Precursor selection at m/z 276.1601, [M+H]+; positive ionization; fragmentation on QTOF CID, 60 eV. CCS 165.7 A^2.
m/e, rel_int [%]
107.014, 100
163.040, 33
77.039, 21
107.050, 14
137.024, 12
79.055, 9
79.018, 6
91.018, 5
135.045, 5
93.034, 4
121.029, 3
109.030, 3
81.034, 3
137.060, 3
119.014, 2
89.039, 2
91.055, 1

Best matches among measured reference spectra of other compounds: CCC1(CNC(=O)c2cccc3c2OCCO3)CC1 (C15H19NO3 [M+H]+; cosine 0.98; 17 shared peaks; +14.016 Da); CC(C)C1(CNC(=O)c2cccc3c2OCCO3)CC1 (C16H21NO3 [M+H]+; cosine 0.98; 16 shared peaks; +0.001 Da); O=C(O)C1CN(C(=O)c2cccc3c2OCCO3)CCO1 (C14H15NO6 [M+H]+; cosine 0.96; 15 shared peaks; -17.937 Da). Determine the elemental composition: C16H21NO3. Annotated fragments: 163.040 C9H7O3+, 137.024 C7H5O3+, 107.050 C7H7O+, 107.014 C6H3O2+, 91.018 C6H3O+, 79.055 C6H7+, 79.018 C5H3O+, 77.039 C6H5+. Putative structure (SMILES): CCCC1(CNC(=O)c2cccc3c2OCCO3)CC1.
